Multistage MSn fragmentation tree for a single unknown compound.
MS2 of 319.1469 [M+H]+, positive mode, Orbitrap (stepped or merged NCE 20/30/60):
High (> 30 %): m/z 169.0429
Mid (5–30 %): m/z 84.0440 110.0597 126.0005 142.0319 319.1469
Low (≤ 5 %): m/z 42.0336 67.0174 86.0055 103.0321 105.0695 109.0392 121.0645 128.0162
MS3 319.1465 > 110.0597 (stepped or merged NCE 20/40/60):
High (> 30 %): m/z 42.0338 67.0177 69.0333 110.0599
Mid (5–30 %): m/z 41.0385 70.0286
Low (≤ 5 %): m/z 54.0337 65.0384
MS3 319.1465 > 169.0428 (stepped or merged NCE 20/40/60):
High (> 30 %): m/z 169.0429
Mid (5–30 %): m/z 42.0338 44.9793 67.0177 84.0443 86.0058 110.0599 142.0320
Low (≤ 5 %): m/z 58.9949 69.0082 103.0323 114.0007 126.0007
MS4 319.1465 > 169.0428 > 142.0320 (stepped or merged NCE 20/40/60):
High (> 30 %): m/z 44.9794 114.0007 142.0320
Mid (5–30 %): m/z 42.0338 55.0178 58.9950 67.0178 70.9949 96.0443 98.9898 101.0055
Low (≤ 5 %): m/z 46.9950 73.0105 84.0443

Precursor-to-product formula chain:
C17H23N2O2S+ -(C10H14O)-> C7H9N2OS+ -(CHN)-> C6H8NOS+
formula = C17H22N2O2S
smiles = Cc1ccc(C(C)C)c(OCCSc2nc(=O)cc(C)[nH]2)c1
